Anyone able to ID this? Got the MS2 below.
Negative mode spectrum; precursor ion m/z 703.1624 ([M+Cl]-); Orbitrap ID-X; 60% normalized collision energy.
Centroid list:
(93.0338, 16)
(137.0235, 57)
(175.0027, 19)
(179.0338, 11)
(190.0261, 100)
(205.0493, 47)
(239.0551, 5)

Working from [M+Cl]-: M = 703.1624 - 34.9694 = 668.1930 Da.
Only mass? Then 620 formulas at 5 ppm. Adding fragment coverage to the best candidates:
C32H30F2N4O10 0.0 ppm, 100%
C28H26F6N8O5 -0.1 ppm, 100%
C28H35F3O15 +0.3 ppm, 100%
C30H36O17 -3.4 ppm, 100%
Fragment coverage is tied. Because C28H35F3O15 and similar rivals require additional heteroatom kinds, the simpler C30H36O17 is chosen (-3.4 ppm; RDBE 13).
Main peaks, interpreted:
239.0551 C11H11O6-, loss of C19H25ClO11
205.0493 C11H9O4-, loss of C19H27ClO13
190.0261 C10H6O4-, loss of C20H30ClO13
179.0338 C9H7O4-, loss of C21H29ClO13; caffeate
137.0235 C7H5O3-, loss of C23H31ClO14
93.0338 C6H5O-, loss of C24H31ClO16
Candidate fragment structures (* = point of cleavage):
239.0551 *OC(COC(=O)c1ccc(O)cc1)C(O)C(*)O
205.0493 *C(=O)C=Cc1cc(OC)c(O)c(OC)c1
179.0338 *OC(*)COC(=O)c1ccc(O)cc1
137.0235 *OC(=O)c1ccc(O)cc1
The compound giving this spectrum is Tenuifoliside B, C30H36O17, SMILES COc1cc(C=CC(=O)OC2C(O)C(CO)OC2(CO)OC2OC(COC(=O)c3ccc(O)cc3)C(O)C(O)C2O)cc(OC)c1O.
Stereoisomers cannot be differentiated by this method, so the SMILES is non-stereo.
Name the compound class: Phenylpropanoids and polyketides > Cinnamic acids and derivatives
